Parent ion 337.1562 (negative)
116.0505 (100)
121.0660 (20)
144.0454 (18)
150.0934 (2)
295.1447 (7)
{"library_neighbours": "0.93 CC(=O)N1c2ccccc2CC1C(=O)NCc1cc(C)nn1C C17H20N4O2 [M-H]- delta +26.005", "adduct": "[M-H]-", "formula": "C20H22N2O3", "precursor_ion": "C20H21N2O3-", "fragments": "295.1447 C18H19N2O2-, 144.0454 C9H6NO-, 121.0660 C8H9O-, 116.0505 C8H6N-", "smiles": "c1cccc2c1CC(C(=O)NCc1cc(C)cc(OC)c1)N2C(C)=O", "name": "(2S)-1-acetyl-N-[(3-methoxy-5-methylphenyl)methyl]-2,3-dihydro-1H-indole-2-carboxamide", "instrument": "Bruker timsTOF Pro 2", "collision_energy": "40 eV", "ccs": "184.7"}
